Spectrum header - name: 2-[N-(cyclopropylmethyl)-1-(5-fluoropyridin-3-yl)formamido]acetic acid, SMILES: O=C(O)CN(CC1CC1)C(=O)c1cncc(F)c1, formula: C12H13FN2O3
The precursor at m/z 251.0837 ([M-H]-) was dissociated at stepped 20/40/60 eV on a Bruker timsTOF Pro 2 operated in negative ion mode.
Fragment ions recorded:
| m/z | rel. int. | ion |
|---|---|---|
| 76.0204 | 11 |  |
| 96.0260 | 100 | C5H3FN- |
| 132.0330 | 10 | C7H4N2O- |
| 152.0391 | 19 | C7H5FN2O- |
| 187.0881 | 19 | C11H11N2O- |
| 205.0790 | 7 | C11H10FN2O- |
| 207.0942 | 31 | C11H12FN2O- |
| 251.0832 | 11 | C12H12FN2O3- |
CCS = 156.4
